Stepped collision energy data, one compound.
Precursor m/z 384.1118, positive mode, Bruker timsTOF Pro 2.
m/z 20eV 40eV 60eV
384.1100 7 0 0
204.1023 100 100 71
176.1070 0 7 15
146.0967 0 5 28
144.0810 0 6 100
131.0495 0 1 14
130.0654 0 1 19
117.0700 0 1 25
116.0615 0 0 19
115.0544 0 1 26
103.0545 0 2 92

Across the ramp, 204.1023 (C12H14NO2+) is the base peak at the low end and 144.0810 (C10H10N+) at the high end.
Adduct: [M+H]+
Formula: C20H18ClN3O3
Smiles: COC(=O)C1CN(Cc2nnc(-c3ccc(Cl)cc3)o2)Cc2ccccc21
Name: methyl 2-{[5-(4-chlorophenyl)-1,3,4-oxadiazol-2-yl]methyl}-1,2,3,4-tetrahydroisoquinoline-4-carboxylate
